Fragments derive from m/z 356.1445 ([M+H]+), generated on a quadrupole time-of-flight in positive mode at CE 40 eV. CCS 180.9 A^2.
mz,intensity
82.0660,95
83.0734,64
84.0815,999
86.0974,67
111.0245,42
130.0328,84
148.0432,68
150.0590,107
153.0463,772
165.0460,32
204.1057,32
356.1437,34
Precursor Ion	C16H23FN3O3S+
Fragments	153.0463 C7H6FN2O+, 150.0590 C5H12NO2S+, 84.0815 C5H10N+
Diagnostic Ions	84.0815 = tetrahydropyridinium (piperidine type)
Formula	C16H22FN3O3S
Rdbe	7
Smiles	CC(C)CS(=O)(=O)N1CCC(Nc2nc3cc(F)ccc3o2)CC1
